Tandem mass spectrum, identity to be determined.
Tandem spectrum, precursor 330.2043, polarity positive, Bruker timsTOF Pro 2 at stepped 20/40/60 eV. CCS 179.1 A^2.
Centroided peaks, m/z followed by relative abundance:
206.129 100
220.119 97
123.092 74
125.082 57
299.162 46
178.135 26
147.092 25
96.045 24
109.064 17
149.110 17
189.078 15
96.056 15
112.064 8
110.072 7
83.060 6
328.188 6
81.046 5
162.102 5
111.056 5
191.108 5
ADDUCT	[M+H]+
FORMULA	C16H23N7O
SMILES	c1(N)ccnc(CNC2CC(=O)N(C)C2c2c(C)nn(C)c2C)n1
